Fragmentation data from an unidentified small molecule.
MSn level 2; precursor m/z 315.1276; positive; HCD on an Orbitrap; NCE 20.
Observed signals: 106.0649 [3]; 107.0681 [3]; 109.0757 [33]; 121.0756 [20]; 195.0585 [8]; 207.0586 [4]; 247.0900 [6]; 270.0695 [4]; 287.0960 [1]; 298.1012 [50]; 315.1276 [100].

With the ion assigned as [M+H]+, the free molecule has mass 315.1276 - 1.0073 = 314.1203.
My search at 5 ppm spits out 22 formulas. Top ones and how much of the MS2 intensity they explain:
C8H20ClFN8S -0.3 ppm, 80%
C16H18N4OS +0.6 ppm, 98%
C15H20ClFN2O2 +1.9 ppm, 98%
C14H20FN2O3P +2.4 ppm, 98%
C13H19FN4O2S -3.0 ppm, 94%
Tied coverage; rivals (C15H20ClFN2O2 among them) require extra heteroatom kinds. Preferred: C16H18N4OS, +0.6 ppm, RDBE 10.
Product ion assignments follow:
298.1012 C16H16N3OS+, loss of ammonia (H3N)
270.0695 C14H12N3OS+, loss of C2H7N
247.0900 C13H15N2OS+, loss of C3H4N2
207.0586 C10H11N2OS+, loss of C6H8N2
195.0585 C9H11N2OS+, loss of C7H8N2
121.0756 C7H9N2+, loss of C9H10N2OS
109.0757 C6H9N2+, loss of C10H10N2OS
106.0649 C7H8N+, loss of C9H11N3OS
Here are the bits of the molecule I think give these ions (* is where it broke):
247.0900 *CC1CN(c2nc3ccc(OCC)cc3s2)C1
195.0585 *N(*)c1nc2ccc(OCC)cc2s1
121.0756 *CC(C*)Cn1ccnc1
The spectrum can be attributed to 6-ethoxy-2-{3-[(1H-imidazol-1-yl)methyl]azetidin-1-yl}-1,3-benzothiazole, C16H18N4OS, CCOc1ccc2nc(N3CC(Cn4ccnc4)C3)sc2c1.
Isomeric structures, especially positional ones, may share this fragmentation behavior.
